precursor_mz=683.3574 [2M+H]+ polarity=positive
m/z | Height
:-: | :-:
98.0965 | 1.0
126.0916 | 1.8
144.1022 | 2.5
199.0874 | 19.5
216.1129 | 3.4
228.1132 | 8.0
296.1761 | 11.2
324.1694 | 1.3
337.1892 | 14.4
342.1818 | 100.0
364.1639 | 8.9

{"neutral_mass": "341.1739", "formula": "C19H23N3O3", "fragments": "342.1818 C19H24N3O3+, 296.1761 C18H22N3O+, 228.1132 C13H14N3O+, 216.1129 C12H14N3O+, 199.0874 C12H11N2O+", "groups": "carboxylic acid, amide, benzene ring, piperidine, pyrazole", "name": "1-[5-(2,4-dimethylphenyl)-1H-pyrazole-3-carbonyl]-4-methylpiperidine-4-carboxylic acid", "smiles": "C1CC(C)(C(=O)O)CCN1C(=O)c1cc(-c2ccc(C)cc2C)[nH]n1", "instrument": "Bruker timsTOF Pro 2", "collision_energy": "20/40/60 eV combined", "ccs": "266.4"}
